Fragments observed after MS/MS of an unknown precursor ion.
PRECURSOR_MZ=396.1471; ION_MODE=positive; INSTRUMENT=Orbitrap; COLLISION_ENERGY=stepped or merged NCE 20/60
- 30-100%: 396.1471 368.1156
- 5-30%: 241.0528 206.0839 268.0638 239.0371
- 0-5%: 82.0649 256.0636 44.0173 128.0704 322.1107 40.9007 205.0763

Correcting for [M+H]+, the parent compound comes out at 396.1471 - 1.0073 = 395.1398 Da.
60 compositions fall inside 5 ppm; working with C22H22ClN3O2 (-0.6 ppm; RDBE 13).
Sub-formulas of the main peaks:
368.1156 C20H19ClN3O2+, loss of ethylene (C2H4)
268.0638 C15H11ClN3+, loss of C7H12O2
256.0636 C14H11ClN3+, loss of C8H12O2
241.0528 C14H10ClN2+, loss of C8H13NO2
239.0371 C14H8ClN2+, loss of C8H15NO2
206.0839 C14H10N2+, loss of C8H13ClNO2
82.0649 C5H8N+, loss of C17H15ClN2O2
Fragment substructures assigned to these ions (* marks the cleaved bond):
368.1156 *OC(=O)C1CCN(c2nc(-c3ccc(Cl)cc3)nc3ccccc23)CC1
256.0636 *N(*)c1nc(-c2ccc(Cl)cc2)nc2ccccc12
241.0528 *c1nc(-c2ccc(Cl)cc2)nc2ccccc12
239.0371 *c1nc(-c2ccc(Cl)cc2)nc2ccccc12
With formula C22H22ClN3O2, the structure that explains the spectrum is c1(-c2nc(N3CCC(C(=O)OCC)CC3)c3ccccc3n2)ccc(Cl)cc1.
